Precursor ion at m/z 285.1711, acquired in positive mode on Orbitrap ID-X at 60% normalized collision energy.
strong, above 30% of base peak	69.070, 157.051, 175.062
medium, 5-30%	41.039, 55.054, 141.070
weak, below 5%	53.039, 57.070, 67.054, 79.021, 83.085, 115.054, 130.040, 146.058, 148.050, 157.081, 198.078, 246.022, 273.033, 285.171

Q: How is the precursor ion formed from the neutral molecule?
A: [M+H]+
Q: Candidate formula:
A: C16H20N4O
Q: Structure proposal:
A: C1CCCCC1CCn1c(CO)cc2cnc(C#N)nc21
